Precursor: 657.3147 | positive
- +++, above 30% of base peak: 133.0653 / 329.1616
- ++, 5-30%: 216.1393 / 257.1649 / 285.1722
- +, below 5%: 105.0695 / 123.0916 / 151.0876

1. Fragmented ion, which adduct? [2M+H]+
2. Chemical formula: C17H20N4O3
3. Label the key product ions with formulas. 329.1616 C17H21N4O3+, 285.1722 C16H21N4O+, 216.1393 C14H18NO+, 133.0653 C9H9O+
4. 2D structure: Cc1ccc(C(=O)N2CCCC(n3cc(C(=O)O)nn3)C2)cc1C
5. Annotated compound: 1-[1-(3,4-dimethylbenzoyl)piperidin-3-yl]-1H-1,2,3-triazole-4-carboxylic acid
6. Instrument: Bruker timsTOF Pro 2
7. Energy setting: 20/40/60 eV combined
8. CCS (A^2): 243.5
